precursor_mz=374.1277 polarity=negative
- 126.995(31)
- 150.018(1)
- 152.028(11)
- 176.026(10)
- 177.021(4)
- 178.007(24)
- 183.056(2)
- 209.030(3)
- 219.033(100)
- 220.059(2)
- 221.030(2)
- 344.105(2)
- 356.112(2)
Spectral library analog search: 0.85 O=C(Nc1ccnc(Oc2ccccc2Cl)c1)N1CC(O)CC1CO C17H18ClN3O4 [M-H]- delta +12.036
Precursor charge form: [M-H]-
Which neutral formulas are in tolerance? C19H22ClN3O3 (0.0 ppm), C13H22F4N3O3P (+4.0 ppm), C12H27ClN3O6P (+6.3 ppm); 95 CHNOPSFCl formulas within 10 ppm
What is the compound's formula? C19H22ClN3O3
Main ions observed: 219.033 C11H8ClN2O-; 126.995 C6H4ClO-
How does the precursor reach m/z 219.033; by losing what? C8H13NO2
Tentative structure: CCC1(CO)CCCN1C(=O)Nc1ccnc(Oc2ccccc2Cl)c1
Which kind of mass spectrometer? Bruker timsTOF Pro 2
Energy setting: 40 eV
CCS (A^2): 263.2
